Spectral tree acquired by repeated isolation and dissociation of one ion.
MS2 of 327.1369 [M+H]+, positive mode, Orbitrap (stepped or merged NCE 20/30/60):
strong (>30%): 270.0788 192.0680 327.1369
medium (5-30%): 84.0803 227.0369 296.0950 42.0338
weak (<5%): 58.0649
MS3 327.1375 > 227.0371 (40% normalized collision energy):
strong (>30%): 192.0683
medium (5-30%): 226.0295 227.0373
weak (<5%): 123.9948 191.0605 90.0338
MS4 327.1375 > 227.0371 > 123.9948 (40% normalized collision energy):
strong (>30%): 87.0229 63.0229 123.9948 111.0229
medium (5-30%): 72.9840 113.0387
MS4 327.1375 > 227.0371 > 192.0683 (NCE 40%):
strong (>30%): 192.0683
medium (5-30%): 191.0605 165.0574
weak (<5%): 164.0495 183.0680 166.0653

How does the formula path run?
C18H20ClN4+ -(C5H12N2)-> C13H8ClN2+ -(C7H5N)-> C6H3ClN+
C18H20ClN4+ -(C5H12N2)-> C13H8ClN2+ -(Cl)-> C13H8N2+
Formula: C18H19ClN4
Class: Dibenzodiazepines
Smiles: CN1CCN(C2=Nc3cc(Cl)ccc3Nc3ccccc32)CC1
Name: clozapine
